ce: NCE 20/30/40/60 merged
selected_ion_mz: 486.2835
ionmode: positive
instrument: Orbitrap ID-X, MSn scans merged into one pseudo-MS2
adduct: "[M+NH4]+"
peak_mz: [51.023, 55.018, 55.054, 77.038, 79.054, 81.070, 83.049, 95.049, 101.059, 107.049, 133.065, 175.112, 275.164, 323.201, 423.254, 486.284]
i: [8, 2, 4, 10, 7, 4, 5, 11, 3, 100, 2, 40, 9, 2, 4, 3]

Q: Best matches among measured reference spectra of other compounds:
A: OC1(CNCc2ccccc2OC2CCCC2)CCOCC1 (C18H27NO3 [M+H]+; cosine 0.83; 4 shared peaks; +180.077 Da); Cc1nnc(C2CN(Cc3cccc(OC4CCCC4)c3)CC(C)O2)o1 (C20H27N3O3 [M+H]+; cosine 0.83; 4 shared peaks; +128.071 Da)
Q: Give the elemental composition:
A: C28H36O6
Q: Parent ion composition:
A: C28H40NO6+
Q: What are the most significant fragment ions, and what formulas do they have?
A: 275.164 C17H23O3+, 175.112 C12H15O+, 95.049 C6H7O+, 83.049 C5H7O+, 79.054 C6H7+, 77.038 C6H5+, 55.054 C4H7+, 51.023 C4H3+
Q: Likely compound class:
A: Benzenoids > Benzene and substituted derivatives > Diphenylmethanes
Q: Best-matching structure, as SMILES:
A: CCC(C)(Oc1ccc(C2(c3ccc(OC(C)(CC)C(=O)O)cc3)CCCCC2)cc1)C(=O)O
Q: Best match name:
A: clinofibrate
